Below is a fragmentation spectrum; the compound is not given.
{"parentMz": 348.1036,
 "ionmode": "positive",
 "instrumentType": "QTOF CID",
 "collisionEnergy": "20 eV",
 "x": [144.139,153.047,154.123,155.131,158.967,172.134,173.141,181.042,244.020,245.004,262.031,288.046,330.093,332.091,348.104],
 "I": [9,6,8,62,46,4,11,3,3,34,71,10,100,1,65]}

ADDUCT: [M+H]+
NEUTRAL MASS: 347.0958
PRECURSOR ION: C15H23ClNO4S+
FRAGMENTS: 330.093 C15H21ClNO3S+, 288.046 C12H15ClNO3S+, 262.031 C10H13ClNO3S+, 245.004 C10H10ClO3S+, 173.141 C9H19NO2+, 158.967 C6H4ClOS+, 155.131 C9H17NO+, 144.139 C8H18NO+
NEUTRAL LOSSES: H2O (water) to 330.093
FORMULA: C15H22ClNO4S
RDBE: 5
GROUPS: amide; alcohol; benzene ring; aryl chloride
SMILES: CC(CO)C(C)NC(=O)C(C)(C)S(=O)(=O)c1ccc(Cl)cc1
NAME: 2-(4-chlorobenzenesulfonyl)-N-(4-hydroxy-3-methylbutan-2-yl)-2-methylpropanamide
